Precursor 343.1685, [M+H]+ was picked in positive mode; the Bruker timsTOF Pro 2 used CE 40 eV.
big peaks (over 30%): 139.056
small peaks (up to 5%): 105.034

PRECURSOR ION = C17H20FN6O+
FRAGMENTS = 139.056 C8H8FO+, 105.034 C7H5O+
FORMULA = C17H19FN6O
GROUPS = methoxy; tertiary amine; benzene ring; piperazine; aryl fluoride
SMILES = c1nnc2ccc(N3CCN(Cc4ccc(OC)c(F)c4)CC3)nn12
